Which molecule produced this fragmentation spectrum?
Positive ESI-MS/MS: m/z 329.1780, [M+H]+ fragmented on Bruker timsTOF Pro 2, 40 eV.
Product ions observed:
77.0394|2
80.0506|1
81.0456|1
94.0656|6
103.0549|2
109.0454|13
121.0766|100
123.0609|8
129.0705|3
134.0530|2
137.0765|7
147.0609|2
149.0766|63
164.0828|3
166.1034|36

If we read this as [M+H]+, the neutral should be 329.1780 - 1.0073 = 328.1707 Da.
Tolerance 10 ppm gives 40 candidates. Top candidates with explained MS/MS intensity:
C15H22F2N4O2 -1.1 ppm, 99%
C18H21FN4O +2.4 ppm, 99%
C16H26FN2O2P -2.6 ppm, 98%
C11H18F2N10 +7.1 ppm, 97%
C15H25FN4OS -7.9 ppm, 99%
Explained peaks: C18H21FN4O ties C15H22F2N4O2. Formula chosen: C18H21FN4O (+2.4 ppm, RDBE 10).
Fragment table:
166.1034 C10H13FN+, loss of C8H9N3O
149.0766 C10H10F+, loss of C8H12N4O
137.0765 C9H10F+, loss of C9H12N4O
123.0609 C8H8F+, loss of C10H14N4O
109.0454 C7H6F+, loss of C11H16N4O; fluorobenzyl
94.0656 C6H8N+, loss of C12H14FN3O
Putative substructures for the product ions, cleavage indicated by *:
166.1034 *N1CCc2cc(F)ccc2C1C
149.0766 *CCc1cc(F)ccc1C(*)C
137.0765 *Cc1cc(F)ccc1C(*)C
109.0454 *Cc1cc(F)ccc1*
Output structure CC1c2ccc(F)cc2CCN1C(=O)NC1CCc2cn[nH]c2C1, formula C18H21FN4O.
Stereo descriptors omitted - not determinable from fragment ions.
